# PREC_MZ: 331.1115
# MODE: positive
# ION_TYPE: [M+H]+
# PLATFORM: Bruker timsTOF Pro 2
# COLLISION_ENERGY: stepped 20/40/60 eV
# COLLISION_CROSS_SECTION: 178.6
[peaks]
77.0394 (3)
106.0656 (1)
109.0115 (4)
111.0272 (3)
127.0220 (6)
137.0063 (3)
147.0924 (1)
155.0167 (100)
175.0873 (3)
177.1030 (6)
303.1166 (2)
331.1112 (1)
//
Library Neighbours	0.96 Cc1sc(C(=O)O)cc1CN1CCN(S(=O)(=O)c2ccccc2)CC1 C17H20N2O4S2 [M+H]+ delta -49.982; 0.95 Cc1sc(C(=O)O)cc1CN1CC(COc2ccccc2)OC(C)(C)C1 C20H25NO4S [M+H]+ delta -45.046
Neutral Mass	330.1038
Candidate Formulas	C25H14O (-0.7 ppm), C17H18N2O3S (+1.2 ppm), C14H22ClF3OS (+3.1 ppm), C13H18N2O8 (-6.3 ppm), C9H14F4N6O3 (-6.4 ppm); 74 CHNOPSFCl formulas within 10 ppm
Formula	C17H18N2O3S
Smiles	Cc1sc(C(=O)O)cc1CN1CCNC(=O)C1c1ccccc1
